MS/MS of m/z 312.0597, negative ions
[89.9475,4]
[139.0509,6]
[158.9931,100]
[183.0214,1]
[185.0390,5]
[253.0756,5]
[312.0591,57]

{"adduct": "[M-H]-", "formula": "C11H15N5O2S2", "fragments": "185.0390 C7H9N2O2S-; 139.0509 C6H7N2O2-", "smiles": "S(Cc1cc(=O)n(C)c(=O)n1C)c1nnc(NCC)s1", "instrument": "Bruker timsTOF Pro 2", "collision_energy": "stepped 20/40/60 eV", "ccs": "169.9"}
